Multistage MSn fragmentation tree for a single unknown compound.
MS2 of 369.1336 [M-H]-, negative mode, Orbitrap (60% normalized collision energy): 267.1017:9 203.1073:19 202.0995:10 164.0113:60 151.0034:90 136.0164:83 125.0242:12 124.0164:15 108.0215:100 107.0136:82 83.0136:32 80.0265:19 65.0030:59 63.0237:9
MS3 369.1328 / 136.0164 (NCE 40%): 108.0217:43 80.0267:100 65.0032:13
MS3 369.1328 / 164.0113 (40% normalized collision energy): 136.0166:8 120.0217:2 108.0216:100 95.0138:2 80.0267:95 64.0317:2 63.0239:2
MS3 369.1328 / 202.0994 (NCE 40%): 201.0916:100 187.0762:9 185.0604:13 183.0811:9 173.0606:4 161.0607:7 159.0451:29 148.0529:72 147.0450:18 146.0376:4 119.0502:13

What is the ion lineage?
C21H21O6-, minus C14H17O3 gives C7H4O3-
C21H21O6-, minus C13H17O2 gives C8H4O4-
C21H21O6-, minus C8H7O4 gives C13H14O2-
1. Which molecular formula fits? C21H22O6
2. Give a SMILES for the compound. Oc1cc(O)c2c(c1)OC(c1cc(CC=C(C)C)c(O)c(OC)c1)CC2=O
3. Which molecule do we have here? 5'-Prenylhomoeriodictyol
4. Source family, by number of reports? Fabaceae
